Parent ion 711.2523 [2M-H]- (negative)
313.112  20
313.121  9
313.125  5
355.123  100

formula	C17H22ClFN2O3
fragments	355.123 C17H21ClFN2O3-, 313.112 C15H19ClFN2O2-
smiles	CC(=O)N(CC(=O)O)C1CCCN(Cc2ccc(F)cc2Cl)CC1
instrument	Bruker timsTOF Pro 2
collision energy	40 eV
ccs	255.8
